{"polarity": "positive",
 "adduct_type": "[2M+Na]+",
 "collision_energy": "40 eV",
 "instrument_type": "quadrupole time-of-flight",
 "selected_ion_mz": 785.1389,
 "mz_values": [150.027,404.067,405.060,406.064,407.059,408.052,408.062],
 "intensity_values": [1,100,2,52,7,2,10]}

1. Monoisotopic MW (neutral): 381.0759
2. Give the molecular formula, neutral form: C16H17Cl2N5O2
3. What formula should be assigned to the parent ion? C32H34Cl4N10NaO4+
